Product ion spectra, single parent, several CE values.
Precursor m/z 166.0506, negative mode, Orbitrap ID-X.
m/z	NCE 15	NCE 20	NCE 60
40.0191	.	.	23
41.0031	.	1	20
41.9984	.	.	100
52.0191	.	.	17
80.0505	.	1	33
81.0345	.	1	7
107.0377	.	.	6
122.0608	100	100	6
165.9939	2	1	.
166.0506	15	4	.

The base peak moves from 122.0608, C7H8NO-, at the lowest energy to 41.9984, CNO-, at the highest.
Q: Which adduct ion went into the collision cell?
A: [M-H]-
Q: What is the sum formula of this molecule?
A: C8H9NO3
Q: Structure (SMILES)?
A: Cc1cc(=O)[nH]c(C)c1C(=O)O
